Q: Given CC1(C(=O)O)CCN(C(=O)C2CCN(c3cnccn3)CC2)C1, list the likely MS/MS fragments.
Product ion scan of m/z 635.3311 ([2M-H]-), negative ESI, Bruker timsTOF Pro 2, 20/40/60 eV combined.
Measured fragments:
msms = {94.041: (5, "C4H4N3-"), 128.071: (4, "C6H10NO2-"), 273.172: (11, "C15H21N4O-"), 317.163: (100, "C16H21N4O3-")}
